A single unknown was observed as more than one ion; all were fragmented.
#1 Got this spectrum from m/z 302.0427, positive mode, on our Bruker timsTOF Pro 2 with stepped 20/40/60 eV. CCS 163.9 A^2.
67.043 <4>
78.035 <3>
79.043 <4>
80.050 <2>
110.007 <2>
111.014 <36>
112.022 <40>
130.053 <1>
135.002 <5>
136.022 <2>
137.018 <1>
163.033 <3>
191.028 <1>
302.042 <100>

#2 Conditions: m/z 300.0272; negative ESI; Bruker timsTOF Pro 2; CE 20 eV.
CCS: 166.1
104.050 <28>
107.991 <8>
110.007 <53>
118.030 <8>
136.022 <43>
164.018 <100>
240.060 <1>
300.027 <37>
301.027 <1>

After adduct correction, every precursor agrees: 301.0354 from 302.0427 as [M+H]+; 301.0345 from 300.0272 as [M-H]-.
What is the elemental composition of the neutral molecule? C14H11N3OS2
For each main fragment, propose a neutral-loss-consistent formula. from the [M-H]- precursor, 164.018 C8H6NOS-, 136.022 C7H6NS-, 110.007 C5H4NS-, 107.991 C5H2NS-
Candidate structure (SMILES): N#Cc1ccsc1N1CCC(Sc2ccncc2)C1=O
